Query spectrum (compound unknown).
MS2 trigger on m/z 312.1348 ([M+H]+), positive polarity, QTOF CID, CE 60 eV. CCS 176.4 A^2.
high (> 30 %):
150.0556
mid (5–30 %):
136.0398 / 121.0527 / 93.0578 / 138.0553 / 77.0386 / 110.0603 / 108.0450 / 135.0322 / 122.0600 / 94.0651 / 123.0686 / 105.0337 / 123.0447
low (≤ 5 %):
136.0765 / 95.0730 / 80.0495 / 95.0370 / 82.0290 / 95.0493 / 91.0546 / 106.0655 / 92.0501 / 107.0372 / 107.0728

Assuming [M+H]+, subtracting the adduct gives 312.1348 - 1.0073 = 311.1275 Da for the neutral.
For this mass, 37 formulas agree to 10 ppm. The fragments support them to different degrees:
C10H17N9OS -0.5 ppm, 100%
C17H17N3O3 +1.7 ppm, 100%
C14H18FN3O4 -2.0 ppm, 100%
C15H22NO4P -3.6 ppm, 100%
Parsimony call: C17H17N3O3 (+1.7 ppm, RDBE 11) beats C10H17N9OS, which covers the fragments equally but needs more heteroatom kinds.
Explaining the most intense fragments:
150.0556 C8H8NO2+, loss of C9H10N2O
138.0553 C7H8NO2+, loss of C10H10N2O
136.0398 C7H6NO2+, loss of C10H12N2O
135.0322 C7H5NO2+, loss of C10H13N2O
121.0527 C7H7NO+, loss of C10H11N2O2
110.0603 C6H8NO+, loss of C11H10N2O2
108.0450 C6H6NO+, loss of C11H12N2O2
93.0578 C6H7N+, loss of C11H11N2O3
77.0386 C6H5+, loss of C11H13N3O3; phenyl
Everything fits COc1ccc(OC)c(NCc2nnc(-c3ccccc3)o2)c1, a C17H17N3O3 molecule.
